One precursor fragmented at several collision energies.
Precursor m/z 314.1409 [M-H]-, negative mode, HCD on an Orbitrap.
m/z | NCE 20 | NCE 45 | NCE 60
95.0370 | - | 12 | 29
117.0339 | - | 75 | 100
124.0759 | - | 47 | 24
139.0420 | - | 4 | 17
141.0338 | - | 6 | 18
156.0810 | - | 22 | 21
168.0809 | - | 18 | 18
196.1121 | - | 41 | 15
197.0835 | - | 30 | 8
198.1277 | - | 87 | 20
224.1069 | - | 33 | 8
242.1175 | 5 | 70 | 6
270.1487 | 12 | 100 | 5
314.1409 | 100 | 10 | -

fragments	270.1487 C17H20NO2-, 242.1175 C15H16NO2-, 224.1069 C15H14NO-, 198.1277 C14H16N-, 196.1121 C14H14N-, 168.0809 C12H10N-, 156.0810 C11H10N-
formula	C18H21NO4
smiles	CCCn1c(C)c(C(=O)OCC)c(O)c(-c2ccccc2)c1=O
